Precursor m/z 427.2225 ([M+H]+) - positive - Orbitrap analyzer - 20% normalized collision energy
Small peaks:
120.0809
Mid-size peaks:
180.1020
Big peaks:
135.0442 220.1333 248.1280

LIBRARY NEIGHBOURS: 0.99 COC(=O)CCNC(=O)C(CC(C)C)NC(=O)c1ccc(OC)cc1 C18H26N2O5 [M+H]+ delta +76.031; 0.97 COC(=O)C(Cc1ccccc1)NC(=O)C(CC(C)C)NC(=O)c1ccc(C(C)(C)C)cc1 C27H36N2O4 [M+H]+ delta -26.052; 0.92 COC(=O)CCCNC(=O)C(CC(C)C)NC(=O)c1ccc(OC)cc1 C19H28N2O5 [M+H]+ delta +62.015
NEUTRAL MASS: 426.2155
FORMULA: C24H30N2O5
PRECURSOR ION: C24H31N2O5+
FRAGMENTS: 248.1280 C14H18NO3+, 220.1333 C13H18NO2+, 180.1020 C10H14NO2+, 135.0442 C8H7O2+, 120.0809 C8H10N+
SMILES: C(c1ccccc1)C(NC(=O)C(CC(C)C)NC(=O)c1ccc(OC)cc1)C(=O)OC
